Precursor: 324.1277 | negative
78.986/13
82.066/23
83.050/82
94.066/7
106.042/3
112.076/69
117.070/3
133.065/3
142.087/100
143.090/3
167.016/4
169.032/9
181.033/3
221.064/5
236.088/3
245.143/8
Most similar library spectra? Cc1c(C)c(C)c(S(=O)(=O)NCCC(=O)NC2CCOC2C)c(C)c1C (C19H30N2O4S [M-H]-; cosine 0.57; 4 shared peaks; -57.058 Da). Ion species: [M-H]-. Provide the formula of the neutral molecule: C16H23NO4S. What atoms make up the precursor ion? C16H22NO4S-. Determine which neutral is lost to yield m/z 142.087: C9H10O2S. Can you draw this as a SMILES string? Cc1ccc(CNC(=O)C2(C(C)C)COC2)cc1S(C)(=O)=O. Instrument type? Bruker timsTOF Pro 2. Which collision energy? 40 eV. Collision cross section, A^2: 177.8.
